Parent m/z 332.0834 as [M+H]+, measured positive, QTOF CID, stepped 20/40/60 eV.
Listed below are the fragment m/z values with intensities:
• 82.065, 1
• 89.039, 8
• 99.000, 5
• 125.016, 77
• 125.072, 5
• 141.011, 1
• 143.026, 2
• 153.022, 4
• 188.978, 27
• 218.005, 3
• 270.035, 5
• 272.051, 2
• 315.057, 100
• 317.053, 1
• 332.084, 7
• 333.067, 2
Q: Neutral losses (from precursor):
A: H3N (ammonia) to 315.057
Q: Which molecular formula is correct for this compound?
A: C13H18ClN3O3S
Q: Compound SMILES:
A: Cc1cc(Cl)ccc1S(=O)(=O)NCC1CCN(C(N)=O)C1
